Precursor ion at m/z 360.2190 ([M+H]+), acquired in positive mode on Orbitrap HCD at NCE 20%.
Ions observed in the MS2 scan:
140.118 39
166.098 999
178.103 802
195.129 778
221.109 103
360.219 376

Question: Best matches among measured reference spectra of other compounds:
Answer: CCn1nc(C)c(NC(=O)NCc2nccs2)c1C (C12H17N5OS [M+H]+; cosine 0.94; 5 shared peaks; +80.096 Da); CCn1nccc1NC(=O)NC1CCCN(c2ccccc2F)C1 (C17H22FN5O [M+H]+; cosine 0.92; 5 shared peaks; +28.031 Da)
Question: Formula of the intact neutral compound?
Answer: C19H26FN5O
Question: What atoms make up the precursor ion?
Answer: C19H27FN5O+
Question: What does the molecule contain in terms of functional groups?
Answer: aniline nitrogen, urea, benzene ring, piperidine, pyrazole, aryl fluoride
Question: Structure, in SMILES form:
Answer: CCn1nc(C)c(NC(=O)NC2CCCN(c3ccccc3F)C2)c1C
